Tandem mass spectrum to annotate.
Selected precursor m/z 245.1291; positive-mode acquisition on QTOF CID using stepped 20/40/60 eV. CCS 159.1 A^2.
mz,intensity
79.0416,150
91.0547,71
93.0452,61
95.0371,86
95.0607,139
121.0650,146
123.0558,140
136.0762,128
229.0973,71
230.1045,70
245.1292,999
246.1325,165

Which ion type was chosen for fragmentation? [M+H]+. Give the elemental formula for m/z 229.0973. C13H13N2O2+. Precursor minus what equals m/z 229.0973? CH4. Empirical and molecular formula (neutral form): C14H16N2O2. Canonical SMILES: COc1cccc(CNc2cnccc2OC)c1.
